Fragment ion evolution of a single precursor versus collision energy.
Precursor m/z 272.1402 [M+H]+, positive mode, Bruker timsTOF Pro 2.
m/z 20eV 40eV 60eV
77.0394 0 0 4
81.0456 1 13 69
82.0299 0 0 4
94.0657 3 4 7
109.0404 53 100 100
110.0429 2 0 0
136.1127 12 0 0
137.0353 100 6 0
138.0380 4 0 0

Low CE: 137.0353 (C6H5N2O2+) most intense. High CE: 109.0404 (C5H5N2O+) most intense.
{"formula": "C15H17N3O2", "smiles": "CC(C)N(C(=O)Cn1ncccc1=O)c1ccccc1"}
